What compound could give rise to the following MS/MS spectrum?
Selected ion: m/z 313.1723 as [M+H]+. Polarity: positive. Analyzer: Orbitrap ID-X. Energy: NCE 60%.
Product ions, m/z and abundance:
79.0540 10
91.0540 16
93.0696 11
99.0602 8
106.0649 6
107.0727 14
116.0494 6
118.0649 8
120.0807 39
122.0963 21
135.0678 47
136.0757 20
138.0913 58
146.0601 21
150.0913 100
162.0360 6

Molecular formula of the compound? C16H22F2N2O2
Output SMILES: COc1nc(C)cc(C)c1CNC(=O)C1CCC(F)(F)CC1
